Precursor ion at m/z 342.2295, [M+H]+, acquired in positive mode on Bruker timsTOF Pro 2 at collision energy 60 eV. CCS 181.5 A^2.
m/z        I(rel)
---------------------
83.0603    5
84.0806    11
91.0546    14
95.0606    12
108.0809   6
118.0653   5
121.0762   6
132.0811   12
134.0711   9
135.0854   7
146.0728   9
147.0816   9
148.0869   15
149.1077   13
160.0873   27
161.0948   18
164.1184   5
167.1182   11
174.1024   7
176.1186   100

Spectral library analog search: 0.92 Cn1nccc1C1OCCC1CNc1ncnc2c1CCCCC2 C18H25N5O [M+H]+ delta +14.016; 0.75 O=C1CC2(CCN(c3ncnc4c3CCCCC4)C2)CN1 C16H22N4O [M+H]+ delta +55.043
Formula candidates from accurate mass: C11H29ClFN9 (+1.1 ppm), C19H27N5O (+1.9 ppm), C17H32N3O2P (-2.9 ppm), C14H33FN3O3P (-6.3 ppm), C19H32FNOS (+9.8 ppm); 18 CHNOPSFCl formulas within 10 ppm
Assigned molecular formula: C19H27N5O
Structure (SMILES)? Cn1nccc1C1OCCCC1CNc1ncnc2c1CCCCC2
